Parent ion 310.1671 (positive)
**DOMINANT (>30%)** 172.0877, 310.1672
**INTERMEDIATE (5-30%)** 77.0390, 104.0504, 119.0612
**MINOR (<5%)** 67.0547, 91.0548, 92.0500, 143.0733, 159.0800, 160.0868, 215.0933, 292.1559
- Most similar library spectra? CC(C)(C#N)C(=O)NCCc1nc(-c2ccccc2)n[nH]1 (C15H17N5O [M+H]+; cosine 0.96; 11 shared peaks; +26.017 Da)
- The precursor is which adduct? [M+H]+
- Possible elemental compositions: C15H24N3O2P (-2.6 ppm), C17H19N5O (+2.8 ppm), C17H27NS2 (+4.3 ppm), C9H23N7O3S (+4.9 ppm), C14H25F2NO2S (+7.8 ppm); 21 CHNOPSFCl formulas within 10 ppm
- MolecularFormula: C17H19N5O
- Can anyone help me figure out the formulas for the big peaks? 172.0877 C10H10N3+, 119.0612 C7H7N2+, 104.0504 C7H6N+
- What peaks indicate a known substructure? 77.0390 = phenyl
- Deduced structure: N#CC1(C(=O)NCCc2nc(-c3ccccc3)n[nH]2)CCCC1
- Instrument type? Bruker timsTOF Pro 2
- Energy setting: stepped 20/40/60 eV
- Collision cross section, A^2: 178.3
